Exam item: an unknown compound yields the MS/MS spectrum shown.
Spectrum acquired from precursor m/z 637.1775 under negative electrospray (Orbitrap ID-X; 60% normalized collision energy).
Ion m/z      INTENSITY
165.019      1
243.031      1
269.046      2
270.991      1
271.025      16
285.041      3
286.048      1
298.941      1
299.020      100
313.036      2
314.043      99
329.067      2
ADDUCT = [M-H]-
FORMULA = C29H34O16
NAME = Ombuoside
SMILES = COc1cc(O)c2c(=O)c(OC3OC(COC4OC(C)C(O)C(O)C4O)C(O)C(O)C3O)c(-c3ccc(OC)c(O)c3)oc2c1
REPORTED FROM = Gynostemma pentaphyllum
